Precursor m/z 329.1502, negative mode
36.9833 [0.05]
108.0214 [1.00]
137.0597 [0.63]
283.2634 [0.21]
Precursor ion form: [M-H]-
Empirical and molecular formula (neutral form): C18H22N2O4
Q: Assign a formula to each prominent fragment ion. 137.0597 C8H9O2-, 108.0214 C6H4O2-
Tentative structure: CCOc1ccc(OCCNC(=O)Cn2cccc(C)c2=O)cc1
Instrument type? Bruker timsTOF Pro 2
Energy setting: 20 eV
